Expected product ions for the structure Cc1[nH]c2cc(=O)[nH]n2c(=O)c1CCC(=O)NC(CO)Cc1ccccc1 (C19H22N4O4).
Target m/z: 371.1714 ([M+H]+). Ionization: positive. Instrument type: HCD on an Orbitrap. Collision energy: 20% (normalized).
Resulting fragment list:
(117.070 4) C9H9+|(152.107 39) C9H14NO+|(178.061 6) C8H8N3O2+|(219.088 7) C10H11N4O2+|(220.072 100) C10H10N3O3+|(353.161 34) C19H21N4O3+|(371.171 3) C19H23N4O4+
